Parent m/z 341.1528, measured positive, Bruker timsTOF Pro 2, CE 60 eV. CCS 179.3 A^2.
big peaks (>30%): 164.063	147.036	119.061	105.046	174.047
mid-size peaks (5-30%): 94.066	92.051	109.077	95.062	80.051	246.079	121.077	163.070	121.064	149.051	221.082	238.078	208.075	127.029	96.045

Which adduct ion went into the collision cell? [M+H]+. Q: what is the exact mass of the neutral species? 340.1448. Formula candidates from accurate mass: C17H17FN6O (+2.2 ppm), C22H19F3 (+4.8 ppm), C13H23ClF2N4O2 (-6.6 ppm), C14H23F3N2O2S (+6.7 ppm), C10H22FN6O4P (+9.1 ppm); 59 CHNOPSFCl formulas within 10 ppm. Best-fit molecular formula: C17H17FN6O. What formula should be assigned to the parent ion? C17H18FN6O+. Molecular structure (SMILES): CN1C(=O)CC(Nc2ncnc3cccc(F)c23)C1c1ccnn1C.
